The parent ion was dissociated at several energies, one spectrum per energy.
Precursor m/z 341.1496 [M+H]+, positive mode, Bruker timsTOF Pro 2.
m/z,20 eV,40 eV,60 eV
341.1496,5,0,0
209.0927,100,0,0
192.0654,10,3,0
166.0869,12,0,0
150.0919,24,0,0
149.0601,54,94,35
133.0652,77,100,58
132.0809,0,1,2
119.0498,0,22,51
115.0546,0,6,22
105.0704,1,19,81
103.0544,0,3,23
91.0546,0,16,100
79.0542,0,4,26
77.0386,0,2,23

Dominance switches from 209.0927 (C10H13N2O3+) to 91.0546 (C7H7+) across the collision energy range.
1. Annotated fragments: 209.0927 C10H13N2O3+; 192.0654 C10H10NO3+; 166.0869 C9H12NO2+; 150.0919 C9H12NO+; 149.0601 C9H9O2+; 133.0652 C9H9O+; 119.0498 C8H7O+; 115.0546 C9H7+
2. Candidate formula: C19H20N2O4
3. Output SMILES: O=C(NCCc1ccc2c(c1)OCO2)NC1c2ccccc2CC1O
